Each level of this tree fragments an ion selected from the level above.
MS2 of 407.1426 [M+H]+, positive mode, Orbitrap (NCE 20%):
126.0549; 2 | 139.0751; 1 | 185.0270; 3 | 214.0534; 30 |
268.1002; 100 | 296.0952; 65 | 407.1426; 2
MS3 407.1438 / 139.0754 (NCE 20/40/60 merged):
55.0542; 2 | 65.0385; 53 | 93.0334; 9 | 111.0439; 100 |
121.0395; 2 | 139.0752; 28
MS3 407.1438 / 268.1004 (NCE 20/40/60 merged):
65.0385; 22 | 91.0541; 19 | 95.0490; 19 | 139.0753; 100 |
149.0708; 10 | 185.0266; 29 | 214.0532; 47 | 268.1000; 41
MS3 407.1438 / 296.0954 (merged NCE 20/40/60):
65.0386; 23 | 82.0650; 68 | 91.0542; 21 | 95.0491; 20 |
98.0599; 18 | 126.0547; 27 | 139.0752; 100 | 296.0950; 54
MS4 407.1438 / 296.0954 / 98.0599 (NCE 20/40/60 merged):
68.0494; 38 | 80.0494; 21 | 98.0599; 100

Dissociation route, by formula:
C20H24FN2O4S+, minus C7H6FNO gives C13H18NO3S+
C20H24FN2O4S+, minus C6H6FN gives C14H18NO4S+, minus C9H10O3S gives C5H8NO+
Formula	C20H23FN2O4S
Smiles	CCOc1cccc(S(=O)(=O)N2CCC(C(=O)Nc3ccc(F)cc3)CC2)c1
